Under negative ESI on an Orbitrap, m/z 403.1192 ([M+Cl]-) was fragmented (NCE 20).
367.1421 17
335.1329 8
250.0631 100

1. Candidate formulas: C15H27F2N2O2PS (-0.3 ppm), C12H17F5N8 (+0.4 ppm), C18H25ClN2O4 (-1.3 ppm), C10H25N8O3PS (-2.7 ppm), C18H28Cl2F2O (+3.5 ppm); 41 CHNOPSFCl formulas within 5 ppm
2. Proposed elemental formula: C18H25ClN2O4
3. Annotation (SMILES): c1(Cl)ccc(C(=O)NC(CC(C)C)C(=O)NCCCC(=O)OC)cc1
